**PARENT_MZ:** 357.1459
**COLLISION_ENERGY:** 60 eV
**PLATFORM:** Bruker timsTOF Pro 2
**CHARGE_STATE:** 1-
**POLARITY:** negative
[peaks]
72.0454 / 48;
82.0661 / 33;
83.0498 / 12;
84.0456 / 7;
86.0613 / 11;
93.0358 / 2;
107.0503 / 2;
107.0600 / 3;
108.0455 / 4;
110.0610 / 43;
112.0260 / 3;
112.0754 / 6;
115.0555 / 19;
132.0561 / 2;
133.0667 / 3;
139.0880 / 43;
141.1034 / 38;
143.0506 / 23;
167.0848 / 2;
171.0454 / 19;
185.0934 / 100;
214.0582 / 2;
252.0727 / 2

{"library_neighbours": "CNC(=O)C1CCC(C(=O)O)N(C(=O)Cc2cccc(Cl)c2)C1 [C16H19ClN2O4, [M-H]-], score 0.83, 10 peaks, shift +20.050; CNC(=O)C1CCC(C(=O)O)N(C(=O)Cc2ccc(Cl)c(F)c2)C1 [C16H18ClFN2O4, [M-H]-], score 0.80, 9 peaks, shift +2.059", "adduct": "[M-H]-", "candidate_formulas": "C19H22N2O5 (+0.9 ppm), C13H31N2O3PS2 (+5.0 ppm), C12H22F4N6S (-8.7 ppm), C14H20F2N6O3 (-9.3 ppm), C16H32ClFOS2 (-9.9 ppm); 77 CHNOPSFCl formulas within 10 ppm", "formula": "C19H22N2O5", "precursor_ion": "C19H21N2O5-", "smiles": "CNC(=O)C1CCC(C(=O)O)N(C(=O)Cc2coc3ccc(C)cc23)C1"}
